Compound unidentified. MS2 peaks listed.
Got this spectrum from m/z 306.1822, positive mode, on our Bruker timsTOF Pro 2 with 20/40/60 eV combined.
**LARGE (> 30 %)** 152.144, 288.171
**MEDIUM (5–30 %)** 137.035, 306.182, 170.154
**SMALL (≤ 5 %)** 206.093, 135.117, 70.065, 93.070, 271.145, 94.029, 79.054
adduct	[M+H]+
neutral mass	305.1739
precursor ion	C16H24N3O3+
fragments	288.171 C16H22N3O2+; 206.093 C10H12N3O2+; 170.154 C10H20NO+; 152.144 C10H18N+; 137.035 C6H5N2O2+
neutral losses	H2O (water) to 288.171
diagnostic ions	70.065 = pyrrolinium (proline/pyrrolidine immonium)
formula	C16H23N3O3
rdbe	7
groups	amide; alcohol; pyrrolidine
smiles	NC(=O)c1c[nH]c(C(=O)N2CCCC2C2CCCCC2O)c1
name	5-[2-(2-hydroxycyclohexyl)pyrrolidine-1-carbonyl]-1H-pyrrole-3-carboxamide
